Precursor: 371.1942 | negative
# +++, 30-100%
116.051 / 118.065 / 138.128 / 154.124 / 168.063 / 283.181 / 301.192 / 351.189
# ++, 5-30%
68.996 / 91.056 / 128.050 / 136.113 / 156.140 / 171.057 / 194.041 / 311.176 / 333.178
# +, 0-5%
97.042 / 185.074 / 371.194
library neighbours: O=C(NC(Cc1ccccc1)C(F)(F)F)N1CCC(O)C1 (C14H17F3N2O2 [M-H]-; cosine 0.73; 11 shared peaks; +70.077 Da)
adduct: [M-H]-
neutral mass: 372.2025
formula: C19H27F3N2O2
fragments: 351.189 C19H25F2N2O2-; 301.192 C18H25N2O2-; 283.181 C18H23N2O-; 168.063 C9H8F2N-; 154.124 C9H16NO-; 138.128 C9H16N-; 118.065 C8H8N-; 116.051 C8H6N-
neutral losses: FH (hydrogen fluoride) to 351.189
smiles: CC(C)(C)C1CCN(C(=O)NC(Cc2ccccc2)C(F)(F)F)CC1O
instrument: Bruker timsTOF Pro 2
collision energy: 40 eV
ccs: 183.9
